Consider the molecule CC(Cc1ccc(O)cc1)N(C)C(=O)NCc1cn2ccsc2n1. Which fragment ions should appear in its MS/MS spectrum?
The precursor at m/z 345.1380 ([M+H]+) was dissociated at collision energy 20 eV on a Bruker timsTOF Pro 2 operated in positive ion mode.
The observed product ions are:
strong (>30%): 166.123 [C10H16NO+] 180.023 [C7H6N3OS+]
medium (5-30%): 135.081 [C9H11O+] 137.017 [C6H5N2S+] 182.020 345.138 [C17H21N4O2S+]
weak (<5%): 154.043 [C6H8N3S+]
